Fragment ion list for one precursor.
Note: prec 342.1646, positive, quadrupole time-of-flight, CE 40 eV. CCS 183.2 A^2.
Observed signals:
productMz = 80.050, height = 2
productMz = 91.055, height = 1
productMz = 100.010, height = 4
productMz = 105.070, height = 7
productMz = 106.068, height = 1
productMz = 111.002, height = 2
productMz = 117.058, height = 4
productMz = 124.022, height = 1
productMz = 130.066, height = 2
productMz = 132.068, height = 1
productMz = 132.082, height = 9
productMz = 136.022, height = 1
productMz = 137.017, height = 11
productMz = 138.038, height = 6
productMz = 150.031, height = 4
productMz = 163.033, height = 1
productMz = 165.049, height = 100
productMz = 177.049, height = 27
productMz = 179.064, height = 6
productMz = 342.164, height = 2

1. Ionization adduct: [M+H]+
2. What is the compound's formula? C19H23N3OS
3. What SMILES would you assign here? CCOC(CNCc1c(C2CC2)nc2sccn12)c1ccccc1
